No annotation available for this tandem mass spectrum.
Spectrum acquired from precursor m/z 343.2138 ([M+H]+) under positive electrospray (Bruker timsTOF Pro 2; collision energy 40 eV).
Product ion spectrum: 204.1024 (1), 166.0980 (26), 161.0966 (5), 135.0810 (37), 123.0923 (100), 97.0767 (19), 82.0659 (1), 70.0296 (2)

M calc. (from [M+H]+): 343.2138 - 1.0073 = 342.2065 Da
Taking C19H26N4O2 from the 33 candidates at 10 ppm (+2.8 ppm error, RDBE 9).
Main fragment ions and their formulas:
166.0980 C8H12N3O+, loss of C11H15NO
161.0966 C11H13O+, loss of C8H14N4O
135.0810 C9H11O+, loss of C10H16N4O
123.0923 C7H11N2+, loss of C12H16N2O2
97.0767 C5H9N2+, loss of C14H18N2O2
Substructures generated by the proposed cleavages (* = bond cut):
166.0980 *C(=O)NC(C)c1cnn(C)c1C
161.0966 *CCCc1cc(OC)ccc1C*
123.0923 *C(C)c1cnn(C)c1C
97.0767 *c1cnn(C)c1C
We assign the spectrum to N-[1-(1,5-dimethyl-1H-pyrazol-4-yl)ethyl]-7-methoxy-2,3,4,5-tetrahydro-1H-2-benzazepine-2-carboxamide, formula C19H26N4O2, SMILES COc1ccc2c(c1)CCCN(C(=O)NC(C)c1cnn(C)c1C)C2.
